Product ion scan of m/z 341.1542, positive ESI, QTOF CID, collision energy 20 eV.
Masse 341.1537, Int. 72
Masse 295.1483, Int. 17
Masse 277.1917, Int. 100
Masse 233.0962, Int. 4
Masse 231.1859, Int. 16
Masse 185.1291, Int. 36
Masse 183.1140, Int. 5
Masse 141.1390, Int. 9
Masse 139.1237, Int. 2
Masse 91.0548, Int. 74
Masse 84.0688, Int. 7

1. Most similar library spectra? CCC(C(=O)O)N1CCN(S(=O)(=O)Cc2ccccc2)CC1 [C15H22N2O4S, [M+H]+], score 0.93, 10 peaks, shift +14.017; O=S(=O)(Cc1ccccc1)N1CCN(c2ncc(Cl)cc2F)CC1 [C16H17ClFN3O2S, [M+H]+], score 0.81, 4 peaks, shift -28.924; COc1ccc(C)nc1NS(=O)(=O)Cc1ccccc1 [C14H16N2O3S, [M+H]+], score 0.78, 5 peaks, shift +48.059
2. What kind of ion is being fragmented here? [M+H]+
3. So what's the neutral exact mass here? 340.1457
4. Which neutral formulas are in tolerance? C14H18F2N6O2 (+2.9 ppm), C16H24N2O4S (+3.7 ppm), C15H27Cl2FN2O (-4.5 ppm), C10H25N6O3PS (+6.7 ppm); 57 CHNOPSFCl formulas within 10 ppm
5. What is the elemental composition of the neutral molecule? C16H24N2O4S
6. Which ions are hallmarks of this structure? 91.0548 = benzyl/tropylium
7. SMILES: CCCC(C(=O)O)N1CCN(S(=O)(=O)Cc2ccccc2)CC1
